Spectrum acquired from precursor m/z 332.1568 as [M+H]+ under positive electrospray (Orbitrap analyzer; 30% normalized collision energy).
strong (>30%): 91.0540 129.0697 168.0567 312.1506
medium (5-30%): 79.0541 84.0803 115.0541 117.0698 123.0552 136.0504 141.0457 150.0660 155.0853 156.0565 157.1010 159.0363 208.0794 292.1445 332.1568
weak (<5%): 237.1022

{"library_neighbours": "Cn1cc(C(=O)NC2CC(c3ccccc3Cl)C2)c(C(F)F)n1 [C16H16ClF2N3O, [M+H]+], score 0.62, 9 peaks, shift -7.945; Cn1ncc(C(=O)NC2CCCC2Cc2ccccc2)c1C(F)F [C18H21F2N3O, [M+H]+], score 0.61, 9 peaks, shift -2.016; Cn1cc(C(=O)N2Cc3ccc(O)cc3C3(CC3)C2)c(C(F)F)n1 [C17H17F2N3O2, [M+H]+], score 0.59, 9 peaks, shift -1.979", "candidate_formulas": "C18H19F2N3O (-0.3 ppm), C20H23ClFN (-2.4 ppm), C21H18FN3 (+3.2 ppm), C14H28Cl2FNO2 (+4.3 ppm), C13H28ClFNO3P (+4.8 ppm); 21 CHNOPSFCl formulas within 5 ppm", "formula": "C18H19F2N3O", "precursor_ion": "C18H20F2N3O+", "fragments": "312.1506 C18H19FN3O+, 168.0567 C7H7FN3O+, 136.0504 C6H6N3O+, 129.0697 C10H9+, 91.0540 C7H7+", "neutral_losses": "FH (hydrogen fluoride) to 312.1506", "smiles": "Cn1cc(C(=O)N2CC3(CC(c4ccccc4)C3)C2)c(C(F)F)n1", "name": "2-[3-(difluoromethyl)-1-methyl-1H-pyrazole-4-carbonyl]-6-phenyl-2-azaspiro[3.3]heptane"}
